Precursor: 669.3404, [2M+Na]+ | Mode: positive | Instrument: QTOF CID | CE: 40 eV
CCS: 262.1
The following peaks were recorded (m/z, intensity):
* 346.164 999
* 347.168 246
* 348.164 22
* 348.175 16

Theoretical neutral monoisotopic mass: 323.1746. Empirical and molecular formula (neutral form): C18H21N5O.
